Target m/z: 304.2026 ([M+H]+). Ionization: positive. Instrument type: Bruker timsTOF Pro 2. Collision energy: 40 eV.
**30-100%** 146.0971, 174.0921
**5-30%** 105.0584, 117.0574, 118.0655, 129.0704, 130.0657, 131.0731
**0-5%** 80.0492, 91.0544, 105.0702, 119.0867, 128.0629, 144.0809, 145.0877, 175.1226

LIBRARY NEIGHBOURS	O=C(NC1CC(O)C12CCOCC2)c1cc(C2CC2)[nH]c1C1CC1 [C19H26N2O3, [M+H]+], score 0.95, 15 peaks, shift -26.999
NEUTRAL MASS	303.1947
FORMULA	C17H25N3O2
FRAGMENTS	174.0921 C11H12NO+; 146.0971 C10H12N+; 131.0731 C9H9N+; 129.0704 C10H9+; 117.0574 C8H7N+
SMILES	CN(C)C1CN(C(=O)c2cc(C3CC3)[nH]c2C2CC2)CC1O
